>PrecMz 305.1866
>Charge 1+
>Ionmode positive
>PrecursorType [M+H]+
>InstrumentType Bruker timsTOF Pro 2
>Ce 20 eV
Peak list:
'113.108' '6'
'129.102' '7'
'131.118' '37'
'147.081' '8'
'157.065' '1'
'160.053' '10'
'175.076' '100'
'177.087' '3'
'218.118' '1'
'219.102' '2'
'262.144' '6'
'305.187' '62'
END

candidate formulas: C10H24N8OS (-0.2 ppm), C17H24N2O3 (+2.1 ppm), C11H25N6O2P (+5.5 ppm), C17H24F4 (-6.9 ppm), C10H21FN8O2 (+7.1 ppm); 15 CHNOPSFCl formulas within 10 ppm
formula: C17H24N2O3
smiles: COc1ccc(C2CC2C(=O)N2CCN(CCO)CC2)cc1
